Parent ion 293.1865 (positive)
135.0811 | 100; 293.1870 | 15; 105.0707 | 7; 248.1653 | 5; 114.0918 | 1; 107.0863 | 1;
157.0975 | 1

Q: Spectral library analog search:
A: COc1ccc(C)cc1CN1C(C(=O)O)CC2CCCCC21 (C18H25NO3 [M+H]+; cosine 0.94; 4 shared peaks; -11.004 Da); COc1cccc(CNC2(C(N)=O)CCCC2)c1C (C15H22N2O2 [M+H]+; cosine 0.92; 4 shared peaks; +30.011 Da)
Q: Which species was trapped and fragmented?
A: [M+H]+
Q: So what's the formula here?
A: C16H24N2O3
Q: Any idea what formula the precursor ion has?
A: C16H25N2O3+
Q: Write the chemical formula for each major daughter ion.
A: 248.1653 C15H22NO2+; 135.0811 C9H11O+; 105.0707 C8H9+
Q: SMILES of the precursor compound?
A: COCC1(C(N)=O)CCCN1Cc1cc(C)ccc1OC
Q: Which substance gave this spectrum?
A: 1-[(2-methoxy-5-methylphenyl)methyl]-2-(methoxymethyl)pyrrolidine-2-carboxamide
Q: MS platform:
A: Bruker timsTOF Pro 2
Q: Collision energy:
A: 20 eV
Q: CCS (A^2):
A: 166.8
